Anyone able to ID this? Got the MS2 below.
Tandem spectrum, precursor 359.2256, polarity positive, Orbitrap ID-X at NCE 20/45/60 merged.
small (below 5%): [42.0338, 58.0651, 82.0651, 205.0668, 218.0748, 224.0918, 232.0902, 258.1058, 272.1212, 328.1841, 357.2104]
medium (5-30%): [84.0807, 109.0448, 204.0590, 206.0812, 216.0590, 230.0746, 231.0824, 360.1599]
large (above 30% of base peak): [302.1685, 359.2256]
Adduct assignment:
[M+H]+
State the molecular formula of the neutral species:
C20H30N4S
Which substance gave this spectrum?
4-(4-methyl-1-piperazinyl)-6-tert-pentyl-5,6,7,8-tetrahydro[1]benzothieno[2,3-d]pyrimidine
Which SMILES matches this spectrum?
CCC(C)(C)C1CCc2sc3ncnc(N4CCN(C)CC4)c3c2C1
